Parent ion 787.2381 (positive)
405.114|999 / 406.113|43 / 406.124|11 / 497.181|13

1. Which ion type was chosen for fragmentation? [2M+Na]+
2. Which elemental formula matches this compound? C20H16F2N4O2
3. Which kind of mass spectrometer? Bruker timsTOF Pro 2
4. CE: 40 eV
5. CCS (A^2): 277.4
